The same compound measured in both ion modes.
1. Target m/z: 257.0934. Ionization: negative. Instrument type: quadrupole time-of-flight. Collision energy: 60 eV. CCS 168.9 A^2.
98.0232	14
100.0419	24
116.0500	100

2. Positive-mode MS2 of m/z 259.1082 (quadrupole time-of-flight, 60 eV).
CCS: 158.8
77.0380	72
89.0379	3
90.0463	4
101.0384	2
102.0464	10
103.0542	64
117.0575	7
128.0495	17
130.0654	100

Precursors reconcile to 258.1007 from 257.0934 as [M-H]-; 258.1009 from 259.1082 as [M+H]+.
MolecularFormula:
C14H14N2O3
Annotated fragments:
from the [M+H]+ precursor, 130.0654 C9H8N+, 128.0495 C9H6N+, 117.0575 C8H7N+, 77.0380 C6H5+
Q: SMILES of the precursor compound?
c1ccc2c(c1)ccn2CC(=O)N1CC(C(=O)O)C1
